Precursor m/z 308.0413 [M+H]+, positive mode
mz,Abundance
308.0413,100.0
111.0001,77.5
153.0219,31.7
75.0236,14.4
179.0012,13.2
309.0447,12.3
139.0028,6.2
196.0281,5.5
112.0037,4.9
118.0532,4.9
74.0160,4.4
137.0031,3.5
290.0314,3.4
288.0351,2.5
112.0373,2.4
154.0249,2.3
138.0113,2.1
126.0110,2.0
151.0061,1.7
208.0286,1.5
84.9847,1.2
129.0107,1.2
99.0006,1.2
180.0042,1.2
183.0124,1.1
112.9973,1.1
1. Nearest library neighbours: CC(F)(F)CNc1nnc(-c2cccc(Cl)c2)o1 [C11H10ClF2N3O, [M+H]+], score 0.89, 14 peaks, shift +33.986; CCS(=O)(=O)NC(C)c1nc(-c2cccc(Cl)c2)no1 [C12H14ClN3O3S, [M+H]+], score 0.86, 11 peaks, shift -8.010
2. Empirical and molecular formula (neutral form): C11H9ClF3N3O2
3. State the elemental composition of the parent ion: C11H10ClF3N3O2+
4. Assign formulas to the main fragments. 179.0012 C8H4ClN2O+, 153.0219 C7H6ClN2+, 75.0236 C3H4FO+
5. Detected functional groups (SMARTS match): alcohol; benzene ring; trifluoromethyl; aryl chloride
6. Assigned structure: OC(CNc1nnc(-c2cccc(Cl)c2)o1)C(F)(F)F
7. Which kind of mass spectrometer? Bruker timsTOF Pro 2
8. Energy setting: 20/40/60 eV combined
9. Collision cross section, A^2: 165.8
